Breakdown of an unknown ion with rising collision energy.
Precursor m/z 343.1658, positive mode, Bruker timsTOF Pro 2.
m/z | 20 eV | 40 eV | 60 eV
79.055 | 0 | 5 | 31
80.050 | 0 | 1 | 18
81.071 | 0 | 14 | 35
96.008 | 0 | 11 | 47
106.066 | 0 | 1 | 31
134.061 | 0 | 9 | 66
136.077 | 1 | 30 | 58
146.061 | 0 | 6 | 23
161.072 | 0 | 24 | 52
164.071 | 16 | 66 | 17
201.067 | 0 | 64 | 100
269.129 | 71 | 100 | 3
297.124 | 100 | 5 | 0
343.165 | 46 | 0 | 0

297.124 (C17H17N2O3+) dominates at low energy and 201.067 (C11H9N2O2+) at high energy.
Q: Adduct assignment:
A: [M+H]+
Q: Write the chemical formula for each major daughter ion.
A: 297.124 C17H17N2O3+; 269.129 C16H17N2O2+; 201.067 C11H9N2O2+; 164.071 C9H10NO2+; 161.072 C9H9N2O+; 146.061 C9H8NO+; 136.077 C8H10NO+; 134.061 C8H8NO+
Q: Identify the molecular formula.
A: C19H22N2O4
Q: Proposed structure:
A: CCOC(=O)c1ccccc1N(C)C(=O)c1coc(C2CCCC2)n1
